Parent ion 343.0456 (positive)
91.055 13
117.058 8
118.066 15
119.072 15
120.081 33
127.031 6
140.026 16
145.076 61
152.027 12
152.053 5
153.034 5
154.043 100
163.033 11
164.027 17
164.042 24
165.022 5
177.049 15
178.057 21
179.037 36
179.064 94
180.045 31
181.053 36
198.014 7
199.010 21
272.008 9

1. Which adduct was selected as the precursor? [M+H]+
2. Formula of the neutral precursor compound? C13H15ClN4OS2
3. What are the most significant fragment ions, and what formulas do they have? 272.008 C10H11ClN3S2+; 152.027 C8H7ClN+; 140.026 C7H7ClN+; 120.081 C8H10N+; 119.072 C8H9N+; 118.066 C8H8N+; 117.058 C8H7N+; 91.055 C7H7+
4. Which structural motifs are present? amide; aniline nitrogen; thioether; benzene ring; aryl chloride
5. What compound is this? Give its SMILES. Cc1cc(C)c(Nc2nnc(SCCC(N)=O)s2)c(Cl)c1
6. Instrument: Bruker timsTOF Pro 2
7. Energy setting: 60 eV
8. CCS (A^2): 174.8
